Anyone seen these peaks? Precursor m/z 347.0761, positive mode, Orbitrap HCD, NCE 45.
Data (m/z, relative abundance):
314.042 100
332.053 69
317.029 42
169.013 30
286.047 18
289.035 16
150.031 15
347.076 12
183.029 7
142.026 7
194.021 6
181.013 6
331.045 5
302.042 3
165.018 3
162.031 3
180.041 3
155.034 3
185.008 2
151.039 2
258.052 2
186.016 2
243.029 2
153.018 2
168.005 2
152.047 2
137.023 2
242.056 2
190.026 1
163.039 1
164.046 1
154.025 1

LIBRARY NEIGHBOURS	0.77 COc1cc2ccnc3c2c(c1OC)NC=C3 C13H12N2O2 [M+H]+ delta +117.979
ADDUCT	[M+H]+
FORMULA	C17H14O8
PRECURSOR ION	C17H15O8+
CLASS	Flavonoids
NP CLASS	Shikimates and Phenylpropanoids; Flavonoids; Flavones
SMILES	COc1c(O)ccc(O)c1-c1cc(=O)c2c(O)cc(O)c(OC)c2o1
NAME	Ganhuangenin
MAIN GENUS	Scutellaria
